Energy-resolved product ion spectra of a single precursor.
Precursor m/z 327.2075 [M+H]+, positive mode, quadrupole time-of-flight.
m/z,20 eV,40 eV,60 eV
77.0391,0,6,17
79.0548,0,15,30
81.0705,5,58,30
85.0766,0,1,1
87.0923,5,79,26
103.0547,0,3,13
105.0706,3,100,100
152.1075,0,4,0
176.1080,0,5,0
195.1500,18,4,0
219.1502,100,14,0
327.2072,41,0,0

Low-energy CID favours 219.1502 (C13H19N2O+), whereas high-energy CID favours 105.0706 (C8H9+).
{"formula": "C20H26N2O2", "name": "1-[4-(cyclohex-3-ene-1-carbonyl)piperazin-1-yl]-2-(2-methylphenyl)ethan-1-one", "smiles": "Cc1ccccc1CC(=O)N1CCN(C(=O)C2CC=CCC2)CC1"}
